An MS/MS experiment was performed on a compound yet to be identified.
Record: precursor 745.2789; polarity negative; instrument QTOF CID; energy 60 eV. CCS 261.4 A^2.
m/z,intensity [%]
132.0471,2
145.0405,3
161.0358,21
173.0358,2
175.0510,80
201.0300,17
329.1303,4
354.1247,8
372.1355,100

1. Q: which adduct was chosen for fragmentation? [2M-H]-
2. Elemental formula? C22H19N3O3
3. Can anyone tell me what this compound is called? 2-(2,4-dioxo-1,2,3,4-tetrahydroquinazolin-1-yl)-N-[1-(naphthalen-2-yl)ethyl]acetamide
4. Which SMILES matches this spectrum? CC(NC(=O)Cn1c(=O)[nH]c(=O)c2ccccc21)c1ccc2ccccc2c1
